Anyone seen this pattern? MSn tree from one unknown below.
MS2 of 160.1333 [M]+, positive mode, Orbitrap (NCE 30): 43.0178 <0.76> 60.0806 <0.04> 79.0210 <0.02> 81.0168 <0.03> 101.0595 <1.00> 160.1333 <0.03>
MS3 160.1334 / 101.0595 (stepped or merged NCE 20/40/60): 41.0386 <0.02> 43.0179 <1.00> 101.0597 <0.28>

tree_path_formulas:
C8H18NO2+, minus C3H9N gives C5H9O2+
formula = C8H18NO2+
smiles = CC(=O)OC(C)C[N+](C)(C)C
name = CAS-62-51-1
